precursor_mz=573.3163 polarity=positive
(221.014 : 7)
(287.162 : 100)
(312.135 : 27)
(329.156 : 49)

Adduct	[2M+H]+
Formula	C14H18N6O
Fragments	287.162 C14H19N6O+
Instrument	Bruker timsTOF Pro 2
Collision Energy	20 eV
Ccs	279.4
